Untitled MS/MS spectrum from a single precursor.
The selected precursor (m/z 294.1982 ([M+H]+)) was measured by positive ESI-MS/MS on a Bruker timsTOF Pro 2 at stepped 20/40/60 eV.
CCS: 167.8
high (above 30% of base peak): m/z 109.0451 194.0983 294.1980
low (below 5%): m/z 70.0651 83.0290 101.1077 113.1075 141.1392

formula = C16H24FN3O
smiles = CN1CCN(CCCNC(=O)Cc2cccc(F)c2)CC1
